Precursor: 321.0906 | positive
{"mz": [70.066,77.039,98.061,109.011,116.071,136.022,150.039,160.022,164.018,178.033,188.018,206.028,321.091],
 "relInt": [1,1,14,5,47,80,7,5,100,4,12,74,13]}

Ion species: [M+H]+. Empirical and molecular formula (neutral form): C15H16N2O4S. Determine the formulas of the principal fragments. 206.028 C10H8NO2S+, 164.018 C8H6NOS+, 136.022 C7H6NS+. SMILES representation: c12ccccc1SC(CC(=O)N1CCC(C(=O)O)C1)C(=O)N2. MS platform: Bruker timsTOF Pro 2. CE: stepped 20/40/60 eV. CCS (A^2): 170.9.
